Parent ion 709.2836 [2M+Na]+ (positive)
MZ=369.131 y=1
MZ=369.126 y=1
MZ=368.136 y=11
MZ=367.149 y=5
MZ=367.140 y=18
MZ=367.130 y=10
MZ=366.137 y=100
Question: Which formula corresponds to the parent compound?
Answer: C17H21N5OS
Question: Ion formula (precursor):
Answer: C34H42N10NaO2S2+
Question: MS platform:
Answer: Bruker timsTOF Pro 2
Question: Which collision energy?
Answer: 20 eV
Question: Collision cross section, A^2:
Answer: 256.8
